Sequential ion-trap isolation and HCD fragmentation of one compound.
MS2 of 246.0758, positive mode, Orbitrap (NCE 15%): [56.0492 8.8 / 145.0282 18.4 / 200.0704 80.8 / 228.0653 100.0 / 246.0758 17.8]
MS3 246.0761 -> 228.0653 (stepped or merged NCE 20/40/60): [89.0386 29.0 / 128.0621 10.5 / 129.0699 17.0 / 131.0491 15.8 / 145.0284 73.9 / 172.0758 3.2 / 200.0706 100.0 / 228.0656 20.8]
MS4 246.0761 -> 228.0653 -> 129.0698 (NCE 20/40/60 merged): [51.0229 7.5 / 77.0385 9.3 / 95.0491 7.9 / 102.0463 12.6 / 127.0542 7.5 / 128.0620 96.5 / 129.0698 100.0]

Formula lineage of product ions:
C13H12NO4+ -(H2O)-> C13H10NO3+
Adduct: [M+H]+
Molecular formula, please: C13H11NO4
Propose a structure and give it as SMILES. C(=O)(NC1(C(=O)O)CC1)c1cc2ccccc2o1
